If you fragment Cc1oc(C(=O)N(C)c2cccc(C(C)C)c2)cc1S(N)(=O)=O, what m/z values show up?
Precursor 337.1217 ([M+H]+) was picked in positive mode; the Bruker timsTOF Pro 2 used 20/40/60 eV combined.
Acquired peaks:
> 30 %: 337.122 [C16H21N2O4S+]; 188.002 [C6H6NO4S+] | 5–30 %: 136.051; 148.113 [C10H14N+]; 176.107 [C11H14NO+]; 123.008; 170.975 [C6H3O4S+]; 106.066 [C7H8N+]; 91.055 [C7H7+]; 295.075 [C13H15N2O4S+]; 134.061 [C8H8NO+]; 201.033 [C7H9N2O3S+]; 151.076 | ≤ 5 %: 135.045; 234.124; 79.018 [C5H3O+]
